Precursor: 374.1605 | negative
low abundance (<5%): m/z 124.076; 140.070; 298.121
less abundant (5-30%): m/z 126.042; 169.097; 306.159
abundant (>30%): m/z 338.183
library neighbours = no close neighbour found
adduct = [M+Cl]-
candidate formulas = C15H25N5O4 (+1.3 ppm), C13H27F2N5OS (+1.9 ppm), C14H29NO8 (+5.3 ppm); 26 CHNOPSFCl formulas within 10 ppm
formula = C15H25N5O4
rdbe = 6
smiles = CCNC(=O)C(NC(=O)c1cn(C2COCC2OC)nn1)C(C)C
instrument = Bruker timsTOF Pro 2
collision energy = 20/40/60 eV combined
ccs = 188.0
